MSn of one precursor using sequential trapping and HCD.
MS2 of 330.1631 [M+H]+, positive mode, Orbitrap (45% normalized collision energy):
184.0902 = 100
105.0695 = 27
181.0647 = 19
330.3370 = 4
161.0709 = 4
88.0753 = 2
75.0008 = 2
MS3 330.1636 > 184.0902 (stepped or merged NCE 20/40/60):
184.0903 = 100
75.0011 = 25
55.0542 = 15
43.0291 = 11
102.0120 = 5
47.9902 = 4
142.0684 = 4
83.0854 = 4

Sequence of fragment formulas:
C18H24N3OS+ -(C10H10O)-> C8H14N3S+
formula: C18H23N3OS
smiles: c1(C(C)CC(=O)Nc2nnc(C3CCCCC3)s2)ccccc1
